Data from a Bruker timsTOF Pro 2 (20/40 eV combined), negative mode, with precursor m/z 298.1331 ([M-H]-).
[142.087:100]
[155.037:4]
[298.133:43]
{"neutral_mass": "299.1401", "candidate_formulas": "C9H19F2N5O4 (-0.4 ppm), C14H22ClN3O2 (+1.1 ppm), C11H22FNO7 (+7.8 ppm), C7H16F3N9O (-8.7 ppm); 25 CHNOPSFCl formulas within 10 ppm", "formula": "C14H22ClN3O2", "rdbe": "5", "groups": "amide, alcohol, pyrimidine, aryl chloride", "smiles": "CC(C)CC(O)CNC(=O)c1nc(C(C)C)ncc1Cl"}
